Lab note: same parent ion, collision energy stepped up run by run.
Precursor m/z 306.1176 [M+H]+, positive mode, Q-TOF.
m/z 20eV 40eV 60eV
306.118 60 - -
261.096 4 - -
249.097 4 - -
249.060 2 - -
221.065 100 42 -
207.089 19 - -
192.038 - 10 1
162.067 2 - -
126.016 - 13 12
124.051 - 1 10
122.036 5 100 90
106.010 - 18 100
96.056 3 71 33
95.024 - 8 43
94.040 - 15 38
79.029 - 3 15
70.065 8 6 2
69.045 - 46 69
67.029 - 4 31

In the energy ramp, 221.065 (C7H8F3N4O+) starts as the base peak and 106.010 (C3H2F2NO+) ends as it.
Q: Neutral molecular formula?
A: C11H14F3N5O2
Q: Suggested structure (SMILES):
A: O=C(Cn1cc(NC(=O)NCC(F)(F)F)cn1)NC1CC1
Q: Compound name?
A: N-cyclopropyl-2-(4-{[(2,2,2-trifluoroethyl)carbamoyl]amino}-1H-pyrazol-1-yl)acetamide
